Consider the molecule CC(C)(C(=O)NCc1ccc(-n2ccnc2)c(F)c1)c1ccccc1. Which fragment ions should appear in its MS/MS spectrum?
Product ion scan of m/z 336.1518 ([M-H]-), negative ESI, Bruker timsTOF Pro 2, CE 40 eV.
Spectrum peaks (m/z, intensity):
strong (>30%): 161.052 [C9H6FN2-]
medium (5-30%): 141.045 [C9H5N2-] 216.058 [C11H7FN3O-]
weak (<5%): 216.053
